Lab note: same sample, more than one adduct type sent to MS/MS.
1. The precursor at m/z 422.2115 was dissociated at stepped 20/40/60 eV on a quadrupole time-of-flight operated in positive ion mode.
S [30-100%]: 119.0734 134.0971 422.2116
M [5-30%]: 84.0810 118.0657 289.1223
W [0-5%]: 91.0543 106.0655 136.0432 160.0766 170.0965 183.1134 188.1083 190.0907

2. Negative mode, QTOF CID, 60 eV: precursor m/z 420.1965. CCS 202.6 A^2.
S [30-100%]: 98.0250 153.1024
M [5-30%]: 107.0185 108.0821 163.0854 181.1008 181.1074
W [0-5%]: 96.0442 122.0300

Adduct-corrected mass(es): 421.2042 from 422.2115 as [M+H]+, 421.2038 from 420.1965 as [M-H]-.
Formula	C21H31N3O4S
Fragments	from the [M-H]- precursor, 153.1024 C8H13N2O-, 108.0821 C7H10N-, 107.0185 C3H7O2S-, 98.0250 C4H4NO2-, 96.0442 C5H6NO-
Smiles	CCCS(=O)(=O)N1CCC(NC(=O)C2CC(=O)N(c3ccccc3CC)C2)CC1
